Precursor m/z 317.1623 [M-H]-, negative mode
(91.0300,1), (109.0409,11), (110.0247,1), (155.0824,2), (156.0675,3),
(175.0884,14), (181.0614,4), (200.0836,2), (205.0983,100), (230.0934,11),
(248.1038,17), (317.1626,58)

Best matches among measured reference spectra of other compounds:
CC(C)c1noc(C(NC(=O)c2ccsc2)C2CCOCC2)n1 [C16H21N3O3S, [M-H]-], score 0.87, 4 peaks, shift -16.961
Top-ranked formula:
C16H22N4O3
Major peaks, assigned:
230.0934 C12H12N3O2-, 205.0983 C11H13N2O2-, 175.0884 C10H11N2O-, 109.0409 C5H5N2O-
Functional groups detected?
amide
Proposed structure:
CC(C)c1noc(C(NC(=O)c2ccc[nH]2)C2CCOCC2)n1
Instrument:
Bruker timsTOF Pro 2
CE:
20 eV
Collision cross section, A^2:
185.9
